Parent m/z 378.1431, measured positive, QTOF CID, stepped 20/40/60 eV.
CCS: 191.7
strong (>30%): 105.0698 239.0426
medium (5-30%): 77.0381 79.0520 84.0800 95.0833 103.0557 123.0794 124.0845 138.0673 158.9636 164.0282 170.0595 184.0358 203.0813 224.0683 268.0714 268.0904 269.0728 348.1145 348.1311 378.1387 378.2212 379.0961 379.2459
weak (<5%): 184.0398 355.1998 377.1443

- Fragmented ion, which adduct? [M+H-NH3]+
- Neutral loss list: CH2O (formaldehyde) to 348.1311
- Elemental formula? C19H21F3N4O2
- Detected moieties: amide, primary amine, benzene ring, pyrazole, trifluoromethyl
- 2D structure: NC1CC(NC(=O)c2cc(C(F)(F)F)n(-c3ccccc3)n2)C12CCOCC2
